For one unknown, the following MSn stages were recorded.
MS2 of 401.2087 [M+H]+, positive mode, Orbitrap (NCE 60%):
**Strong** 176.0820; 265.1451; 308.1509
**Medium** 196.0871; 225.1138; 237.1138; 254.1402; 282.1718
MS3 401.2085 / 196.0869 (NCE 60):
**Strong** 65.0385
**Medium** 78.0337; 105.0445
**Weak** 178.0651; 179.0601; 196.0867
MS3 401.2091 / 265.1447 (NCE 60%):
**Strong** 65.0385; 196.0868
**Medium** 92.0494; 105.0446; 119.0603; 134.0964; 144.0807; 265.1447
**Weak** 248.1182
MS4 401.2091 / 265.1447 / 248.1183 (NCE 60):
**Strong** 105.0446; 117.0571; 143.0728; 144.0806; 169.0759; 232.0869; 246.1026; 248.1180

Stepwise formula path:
C23H25N6O+, minus C11H15N3O gives C12H10N3+
C23H25N6O+, minus C7H8N2O gives C16H17N4+, minus H3N gives C16H14N3+
FORMULA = C23H24N6O
SMILES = N(C(=O)N1CCC(Nc2nc(-c3cccnc3)nc3c2CCC3)C1)c1ccccc1
